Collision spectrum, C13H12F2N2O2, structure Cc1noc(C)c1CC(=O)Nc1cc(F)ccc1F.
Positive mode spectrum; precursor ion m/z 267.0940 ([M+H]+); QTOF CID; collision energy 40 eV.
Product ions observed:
166.0471	3
156.0265	13	C7H4F2NO+
154.0476	7	C8H6F2N+
130.0464	4	C6H6F2N+
128.0311	100	C6H4F2N+
110.0605	15	C6H8NO+
108.0246	17	C6H3FN+
101.0201	52
82.0655	4	C5H8N+
70.0652	8	C4H8N+
69.0338	8
68.0495	4	C4H6N+
CCS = 161.9
